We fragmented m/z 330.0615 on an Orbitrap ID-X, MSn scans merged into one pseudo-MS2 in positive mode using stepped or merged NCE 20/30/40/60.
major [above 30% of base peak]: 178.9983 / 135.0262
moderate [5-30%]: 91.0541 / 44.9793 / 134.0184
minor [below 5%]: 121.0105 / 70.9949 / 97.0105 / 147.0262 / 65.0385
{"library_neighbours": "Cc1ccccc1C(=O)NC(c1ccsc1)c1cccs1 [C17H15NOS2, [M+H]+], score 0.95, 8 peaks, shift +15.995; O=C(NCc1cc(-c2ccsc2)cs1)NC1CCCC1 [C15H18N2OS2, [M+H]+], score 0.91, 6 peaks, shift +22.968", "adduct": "[M+H]+", "candidate_formulas": "C17H15NO2S2 (-0.6 ppm), C10H17Cl2N3O5 (-0.9 ppm), C12H16ClN5S2 (+2.0 ppm), C10H18ClFN3O2PS (+3.7 ppm); 40 CHNOPSFCl formulas within 5 ppm", "formula": "C17H15NO2S2", "precursor_ion": "C17H16NO2S2+", "fragments": "178.9983 C9H7S2+, 97.0105 C5H5S+, 91.0541 C7H7+", "smiles": "COc1ccc(C(=O)NC(c2ccsc2)c2cccs2)cc1"}
